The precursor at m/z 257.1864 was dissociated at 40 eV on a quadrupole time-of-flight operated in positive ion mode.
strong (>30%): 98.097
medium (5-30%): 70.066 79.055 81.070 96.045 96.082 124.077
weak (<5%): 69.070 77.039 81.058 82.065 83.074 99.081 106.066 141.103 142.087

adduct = [M+H]+
candidate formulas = C13H24N2O3 (+1.7 ppm), C11H21FN6 (-8.0 ppm), C13H24F4 (-8.9 ppm)
formula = C13H24N2O3
fragments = 142.087 C7H12NO2+, 124.077 C7H10NO+, 98.097 C6H12N+, 96.082 C6H10N+, 96.045 C5H6NO+, 81.070 C6H9+, 79.055 C6H7+, 70.066 C4H8N+
smiles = CC1(O)CCCN(C(=O)NC2CCCOCC2)C1
